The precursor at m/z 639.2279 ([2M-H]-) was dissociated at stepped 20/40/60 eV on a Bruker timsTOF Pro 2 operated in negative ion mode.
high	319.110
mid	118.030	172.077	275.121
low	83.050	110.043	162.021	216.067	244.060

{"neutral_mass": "320.1172", "precursor_ion": "C32H33F2N4O8-", "fragments": "319.110 C16H16FN2O4-, 118.030 C7H4NO-", "formula": "C16H17FN2O4", "rdbe": "9", "groups": "carboxylic acid; amide; benzene ring; aryl fluoride", "smiles": "CCc1noc(CC)c1CC(=O)Nc1cc(C(=O)O)ccc1F", "name": "3-[2-(3,5-diethyl-1,2-oxazol-4-yl)acetamido]-4-fluorobenzoic acid"}
